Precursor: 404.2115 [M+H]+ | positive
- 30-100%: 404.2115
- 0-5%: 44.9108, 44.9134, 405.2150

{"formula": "C20H29N5O2S", "instrument": "Orbitrap ID-X", "collision_energy": "15% (normalized)"}
